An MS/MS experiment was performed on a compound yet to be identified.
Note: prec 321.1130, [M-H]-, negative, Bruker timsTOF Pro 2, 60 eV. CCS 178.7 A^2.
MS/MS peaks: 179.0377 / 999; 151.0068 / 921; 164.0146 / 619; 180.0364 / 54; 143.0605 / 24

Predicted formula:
C15H19ClN4O2
Give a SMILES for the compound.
N1CCCN(CC(=O)Nc2cc(Cl)ccc2NC2CC2)C1=O
